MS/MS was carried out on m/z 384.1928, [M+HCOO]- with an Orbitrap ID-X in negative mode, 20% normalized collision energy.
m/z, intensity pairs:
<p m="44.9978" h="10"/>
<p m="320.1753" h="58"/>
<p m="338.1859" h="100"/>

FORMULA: C20H25N3O2
SMILES: Cc1ccc(C(=O)NCCCCCC(=O)Nc2ccccc2N)cc1
